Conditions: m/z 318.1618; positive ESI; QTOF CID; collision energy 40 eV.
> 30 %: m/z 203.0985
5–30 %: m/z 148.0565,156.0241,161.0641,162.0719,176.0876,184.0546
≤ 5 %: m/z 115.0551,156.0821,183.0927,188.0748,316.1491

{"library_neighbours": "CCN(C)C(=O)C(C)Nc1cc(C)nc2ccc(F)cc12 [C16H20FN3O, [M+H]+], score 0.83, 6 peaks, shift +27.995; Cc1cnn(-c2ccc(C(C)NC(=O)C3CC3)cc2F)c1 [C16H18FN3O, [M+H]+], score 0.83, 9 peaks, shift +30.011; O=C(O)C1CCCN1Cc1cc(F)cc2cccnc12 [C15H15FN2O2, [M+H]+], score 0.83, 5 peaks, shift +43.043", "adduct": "[M+H]+", "neutral_mass": "317.1540", "formula": "C17H20FN3O2", "smiles": "Cc1cnn(-c2ccc(C(C)NC(=O)C3CCCO3)cc2F)c1"}
